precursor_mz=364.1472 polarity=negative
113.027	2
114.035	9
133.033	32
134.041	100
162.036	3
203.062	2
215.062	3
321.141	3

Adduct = [M-H]-
Neutral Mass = 365.1540
Formula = C21H20FN3O2
Smiles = NC(=O)C1(c2ccccc2)CCN(C(=O)c2cc3cc(F)ccc3[nH]2)CC1
Instrument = Bruker timsTOF Pro 2
Collision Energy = 60 eV
Ccs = 187.0
